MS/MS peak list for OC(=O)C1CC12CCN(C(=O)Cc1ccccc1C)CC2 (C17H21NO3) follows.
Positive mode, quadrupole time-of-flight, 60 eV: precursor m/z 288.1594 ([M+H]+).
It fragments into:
77.0391 = 24
79.0550 = 22
81.0704 = 4
91.0543 = 3
103.0546 = 17
105.0706 = 100
